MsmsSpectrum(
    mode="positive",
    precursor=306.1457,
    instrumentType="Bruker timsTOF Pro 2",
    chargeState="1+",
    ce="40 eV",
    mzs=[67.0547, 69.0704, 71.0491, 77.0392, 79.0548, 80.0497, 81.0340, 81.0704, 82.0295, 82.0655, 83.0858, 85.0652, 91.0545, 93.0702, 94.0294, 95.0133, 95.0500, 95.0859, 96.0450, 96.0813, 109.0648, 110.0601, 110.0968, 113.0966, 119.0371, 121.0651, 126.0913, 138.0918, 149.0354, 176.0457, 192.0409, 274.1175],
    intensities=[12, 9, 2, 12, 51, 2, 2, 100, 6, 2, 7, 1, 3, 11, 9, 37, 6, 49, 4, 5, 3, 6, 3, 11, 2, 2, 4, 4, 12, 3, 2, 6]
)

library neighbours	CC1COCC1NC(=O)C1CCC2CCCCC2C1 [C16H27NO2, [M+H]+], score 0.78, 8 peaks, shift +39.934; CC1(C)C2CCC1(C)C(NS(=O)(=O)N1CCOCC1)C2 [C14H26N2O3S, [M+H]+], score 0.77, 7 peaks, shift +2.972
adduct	[M+H]+
formula	C15H19N3O4
smiles	C=CC(C)(CCOC)C(=O)NCc1noc(-c2ccco2)n1
